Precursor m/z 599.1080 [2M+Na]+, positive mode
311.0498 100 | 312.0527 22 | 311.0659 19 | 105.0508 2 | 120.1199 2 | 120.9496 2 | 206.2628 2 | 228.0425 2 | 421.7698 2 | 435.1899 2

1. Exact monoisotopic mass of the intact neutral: 288.0602
2. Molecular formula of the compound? C11H16N2O3S2
3. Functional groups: amide, sulfone, thiazole
4. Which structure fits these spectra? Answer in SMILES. Cc1nc(C)c(C(=O)NC2(C)CCS(=O)(=O)C2)s1
5. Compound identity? 2,4-dimethyl-N-(3-methyl-1,1-dioxo-1lambda6-thiolan-3-yl)-1,3-thiazole-5-carboxamide
6. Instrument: Bruker timsTOF Pro 2
7. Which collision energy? 60 eV
8. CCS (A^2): 236.2
